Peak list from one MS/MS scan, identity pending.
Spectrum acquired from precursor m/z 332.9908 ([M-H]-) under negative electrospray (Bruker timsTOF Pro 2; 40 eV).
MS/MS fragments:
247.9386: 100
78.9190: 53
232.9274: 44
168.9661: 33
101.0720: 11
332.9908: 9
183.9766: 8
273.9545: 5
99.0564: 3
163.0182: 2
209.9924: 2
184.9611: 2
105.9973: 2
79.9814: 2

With [M-H]- as the ion type, we get M = 332.9908 + 1.0073 = 333.9981.
The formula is C11H15BrN2O3S (-1.8 ppm, RDBE 5).
Fragment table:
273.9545 C9H9BrNO2S-, loss of C2H5NO
247.9386 C7H7BrNO2S-, loss of C4H7NO
232.9274 C7H6BrO2S-, loss of C4H8N2O
168.9661 C7H6Br-, loss of C4H8N2O3S
101.0720 C4H9N2O-, loss of C7H5BrO2S
99.0564 C4H7N2O-, loss of C7H7BrO2S
78.9190 Br-, loss of C11H14N2O3S; bromide
Q: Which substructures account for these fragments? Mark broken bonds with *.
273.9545 *C(C)NS(=O)(=O)c1ccc(Br)cc1C
247.9386 *NS(=O)(=O)c1ccc(Br)cc1C
232.9274 *S(=O)(=O)c1ccc(Br)cc1C
168.9661 *c1ccc(Br)cc1C
Structure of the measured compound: (2R)-2-(4-bromo-2-methylbenzenesulfonamido)-N-methylpropanamide, C11H15BrN2O3S, O=S(=O)(NC(C)C(=O)NC)c1ccc(Br)cc1C.
